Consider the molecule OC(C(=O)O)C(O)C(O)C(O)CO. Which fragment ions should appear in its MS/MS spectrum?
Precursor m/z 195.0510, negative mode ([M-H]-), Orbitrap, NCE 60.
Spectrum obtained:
(75.0082, 1000)
(72.9926, 125)
(71.0133, 171)
(59.0133, 532)
(57.0340, 87)
(55.0185, 81)
(44.9978, 78)
(43.0185, 68)
(41.0028, 71)
